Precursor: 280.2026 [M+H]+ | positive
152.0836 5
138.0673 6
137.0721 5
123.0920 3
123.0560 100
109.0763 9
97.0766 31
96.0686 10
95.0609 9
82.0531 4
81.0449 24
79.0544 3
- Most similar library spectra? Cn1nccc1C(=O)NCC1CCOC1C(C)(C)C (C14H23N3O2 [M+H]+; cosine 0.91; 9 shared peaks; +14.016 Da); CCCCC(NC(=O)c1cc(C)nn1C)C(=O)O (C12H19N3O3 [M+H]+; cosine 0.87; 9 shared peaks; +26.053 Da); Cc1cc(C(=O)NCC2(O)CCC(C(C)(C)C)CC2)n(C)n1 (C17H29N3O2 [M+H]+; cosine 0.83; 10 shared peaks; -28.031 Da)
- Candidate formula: C15H25N3O2
- Peak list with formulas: 123.0560 C6H7N2O+; 97.0766 C5H9N2+; 81.0449 C4H5N2+
- Top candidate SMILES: Cc1cc(C(=O)NCC2CCOC2C(C)(C)C)n(C)n1
- Name: N-{[(2S,3R)-2-tert-butyloxolan-3-yl]methyl}-1,3-dimethyl-1H-pyrazole-5-carboxamide
- Instrument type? Bruker timsTOF Pro 2
- CE: 60 eV
- Collision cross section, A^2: 174.6
